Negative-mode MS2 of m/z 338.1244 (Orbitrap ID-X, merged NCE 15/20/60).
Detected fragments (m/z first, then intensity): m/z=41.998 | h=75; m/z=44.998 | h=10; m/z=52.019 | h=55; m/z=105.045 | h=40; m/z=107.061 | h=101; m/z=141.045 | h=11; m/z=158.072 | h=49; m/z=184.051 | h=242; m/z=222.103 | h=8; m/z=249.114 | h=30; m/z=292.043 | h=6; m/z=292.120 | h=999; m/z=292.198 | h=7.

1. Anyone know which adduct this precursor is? [M+HCOO]-
2. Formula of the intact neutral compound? C16H15N5O
3. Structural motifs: amide, benzene ring, pyrazole
4. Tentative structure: O=C(Nc1cccc(-c2ccn[nH]2)c1)c1n[nH]c2c1CCC2
